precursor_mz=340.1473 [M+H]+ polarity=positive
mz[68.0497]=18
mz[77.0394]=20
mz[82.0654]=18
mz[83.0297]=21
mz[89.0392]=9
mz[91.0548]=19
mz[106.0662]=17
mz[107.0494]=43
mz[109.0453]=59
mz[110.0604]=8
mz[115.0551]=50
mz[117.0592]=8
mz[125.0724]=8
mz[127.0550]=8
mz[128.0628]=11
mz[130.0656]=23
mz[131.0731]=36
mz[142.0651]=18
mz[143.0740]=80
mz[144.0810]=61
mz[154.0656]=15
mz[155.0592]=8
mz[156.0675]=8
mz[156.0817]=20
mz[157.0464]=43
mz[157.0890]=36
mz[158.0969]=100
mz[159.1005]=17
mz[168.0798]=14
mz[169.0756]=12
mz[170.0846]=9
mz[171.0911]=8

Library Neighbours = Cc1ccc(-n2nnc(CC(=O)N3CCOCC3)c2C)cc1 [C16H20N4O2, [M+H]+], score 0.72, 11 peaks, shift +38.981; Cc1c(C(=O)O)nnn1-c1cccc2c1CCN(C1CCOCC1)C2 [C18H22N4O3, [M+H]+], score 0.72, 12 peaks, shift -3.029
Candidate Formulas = C16H19F2N3O3 (+1.7 ppm), C11H23ClFN7S (-2.4 ppm), C9H16F3N9O2 (+6.2 ppm), C16H19F6N (-6.3 ppm), C12H15F2N9O (+9.6 ppm); 48 CHNOPSFCl formulas within 10 ppm
Formula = C16H19F2N3O3
Precursor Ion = C16H20F2N3O3+
Diagnostic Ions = 91.0548 = benzyl/tropylium
Name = 1-{[3-(difluoromethoxy)phenyl]methyl}-3-[(3,5-dimethyl-1,2-oxazol-4-yl)methyl]-3-methylurea
Smiles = Cc1noc(C)c1CN(C)C(=O)NCc1cccc(OC(F)F)c1
Instrument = Bruker timsTOF Pro 2
Collision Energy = 60 eV
Ccs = 166.5
